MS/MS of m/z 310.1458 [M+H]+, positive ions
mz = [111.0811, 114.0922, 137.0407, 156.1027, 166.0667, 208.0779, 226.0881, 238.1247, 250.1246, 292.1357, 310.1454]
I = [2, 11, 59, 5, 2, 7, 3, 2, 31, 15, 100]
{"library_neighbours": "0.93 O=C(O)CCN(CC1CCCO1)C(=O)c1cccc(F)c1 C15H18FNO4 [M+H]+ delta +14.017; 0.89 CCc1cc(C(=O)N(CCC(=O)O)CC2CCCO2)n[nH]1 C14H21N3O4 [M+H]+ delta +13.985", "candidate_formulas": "C13H21F2NO5 (-0.8 ppm), C16H20FNO4 (+2.9 ppm), C12H25ClN3O2P (+4.0 ppm), C11H21ClFN5O2 (+5.6 ppm), C17H21F2NS (+7.3 ppm); 29 CHNOPSFCl formulas within 10 ppm", "formula": "C16H20FNO4", "precursor_ion": "C16H21FNO4+", "smiles": "Cc1ccc(F)c(C(=O)N(CCC(=O)O)CC2CCCO2)c1", "instrument": "Bruker timsTOF Pro 2", "collision_energy": "20 eV", "ccs": "167.9"}
